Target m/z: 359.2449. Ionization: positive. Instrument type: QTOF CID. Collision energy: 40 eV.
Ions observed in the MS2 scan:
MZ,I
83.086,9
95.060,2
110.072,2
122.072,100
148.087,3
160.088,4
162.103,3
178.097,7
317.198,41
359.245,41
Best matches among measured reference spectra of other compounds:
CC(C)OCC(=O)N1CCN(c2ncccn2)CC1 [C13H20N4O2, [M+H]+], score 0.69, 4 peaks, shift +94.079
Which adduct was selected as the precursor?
[M+H]+
Which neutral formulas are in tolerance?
C20H30N4O2 (+2.1 ppm), C17H34N4O2S (-7.3 ppm), C25H30N2 (-9.1 ppm); 24 CHNOPSFCl formulas within 10 ppm
What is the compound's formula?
C20H30N4O2
Key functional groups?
amide; morpholine; pyrimidine
Structure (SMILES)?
Cc1cc(N2CC3(CN(C(=O)C4(C)CC(C)C4)CC(C)(C)O3)C2)ncn1
Name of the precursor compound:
8-(1,3-dimethylcyclobutanecarbonyl)-6,6-dimethyl-2-(6-methylpyrimidin-4-yl)-5-oxa-2,8-diazaspiro[3.5]nonane
